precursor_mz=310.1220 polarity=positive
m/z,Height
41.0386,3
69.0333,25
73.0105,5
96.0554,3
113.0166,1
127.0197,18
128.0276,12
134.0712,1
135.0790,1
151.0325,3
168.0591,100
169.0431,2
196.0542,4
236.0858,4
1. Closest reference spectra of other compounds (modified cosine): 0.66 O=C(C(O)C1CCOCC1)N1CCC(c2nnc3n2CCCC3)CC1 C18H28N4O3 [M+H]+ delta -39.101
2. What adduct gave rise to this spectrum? [M+H]+
3. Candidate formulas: C14H19N3O3S (0.0 ppm), C13H21ClFNO4 (+1.3 ppm), C14H16F5NO (-1.6 ppm); 17 CHNOPSFCl formulas within 5 ppm
4. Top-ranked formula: C14H19N3O3S
5. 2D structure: CCOC(=O)C(CC)Sc1ccc(NC(=O)C2CC2)nn1
6. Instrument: Orbitrap ID-X
7. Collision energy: 60% (normalized)
